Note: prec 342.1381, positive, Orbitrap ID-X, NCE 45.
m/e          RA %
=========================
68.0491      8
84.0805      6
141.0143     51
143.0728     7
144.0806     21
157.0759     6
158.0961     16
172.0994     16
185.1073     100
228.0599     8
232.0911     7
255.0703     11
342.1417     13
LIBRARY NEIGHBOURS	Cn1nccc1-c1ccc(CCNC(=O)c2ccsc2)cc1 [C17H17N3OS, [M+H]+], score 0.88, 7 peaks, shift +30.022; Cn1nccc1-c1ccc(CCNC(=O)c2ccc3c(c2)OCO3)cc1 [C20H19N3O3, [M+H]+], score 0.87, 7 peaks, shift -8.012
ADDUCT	[M+NH4]+
CANDIDATE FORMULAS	C17H16N4OS (-0.6 ppm), C17H22ClO2P (-1.0 ppm), C16H20O5S (+3.5 ppm), C8H16F4N4O5 (-4.3 ppm); 31 CHNOPSFCl formulas within 5 ppm
FORMULA	C17H16N4OS
RDBE	12
SMILES	CSc1ccccc1NC(=O)c1ccc2nc(C3CC3)cn2n1
